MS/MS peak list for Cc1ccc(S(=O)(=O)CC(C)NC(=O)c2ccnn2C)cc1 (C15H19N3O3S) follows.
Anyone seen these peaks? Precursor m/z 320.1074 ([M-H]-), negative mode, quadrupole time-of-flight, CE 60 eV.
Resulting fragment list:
picco 78.9861: 100
picco 63.9624: 98
picco 91.0548: 32
picco 155.0167: 13
picco 107.0531: 7
picco 107.0470: 5
Ion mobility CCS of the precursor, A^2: 167.3
